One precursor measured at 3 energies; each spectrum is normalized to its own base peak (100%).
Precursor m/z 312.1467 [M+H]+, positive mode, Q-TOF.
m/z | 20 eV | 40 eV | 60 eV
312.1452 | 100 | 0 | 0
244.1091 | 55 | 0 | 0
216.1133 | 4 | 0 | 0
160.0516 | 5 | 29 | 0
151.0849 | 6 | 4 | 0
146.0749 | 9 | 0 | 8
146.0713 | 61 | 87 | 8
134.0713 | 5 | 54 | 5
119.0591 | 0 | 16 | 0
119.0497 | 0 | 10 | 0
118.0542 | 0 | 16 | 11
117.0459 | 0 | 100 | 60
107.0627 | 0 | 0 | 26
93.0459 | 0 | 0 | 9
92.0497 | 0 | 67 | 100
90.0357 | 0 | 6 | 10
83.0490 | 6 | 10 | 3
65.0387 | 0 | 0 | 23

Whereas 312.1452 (C16H18N5O2+) is the most intense fragment under gentle conditions, 92.0497 (C6H6N+) prevails under harsh ones.
Q: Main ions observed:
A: 244.1091 C13H14N3O2+, 160.0516 C8H6N3O+, 146.0713 C8H8N3+, 134.0713 C7H8N3+, 119.0591 C7H7N2+, 118.0542 C7H6N2+, 117.0459 C7H5N2+, 107.0627 C6H7N2+
Q: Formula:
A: C16H17N5O2
Q: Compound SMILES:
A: Cc1ncccc1-c1noc(C2OCCC2Cn2ccnc2)n1
